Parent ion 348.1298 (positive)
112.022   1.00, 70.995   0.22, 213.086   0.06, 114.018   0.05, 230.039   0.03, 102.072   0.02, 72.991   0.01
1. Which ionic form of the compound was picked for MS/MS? [M+H]+
2. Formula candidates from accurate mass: C14H25Cl2F2NO2 (-1.5 ppm), C8H20ClF2N9S (+1.8 ppm), C16H18FN5OS (+2.6 ppm), C15H23ClFN3OS (-2.6 ppm); 70 CHNOPSFCl formulas within 10 ppm
3. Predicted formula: C16H18FN5OS
4. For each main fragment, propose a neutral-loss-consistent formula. 213.086 C10H14FN2S+; 112.022 C5H6NS+
5. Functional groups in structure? amide; tertiary amine; nitrile; pyrrolidine; thiazole
6. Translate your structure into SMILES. Cc1nc(CN2CC(F)CC2CNC(=O)c2cc(C#N)c[nH]2)cs1
7. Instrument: Bruker timsTOF Pro 2
8. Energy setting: 40 eV
9. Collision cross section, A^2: 184.6
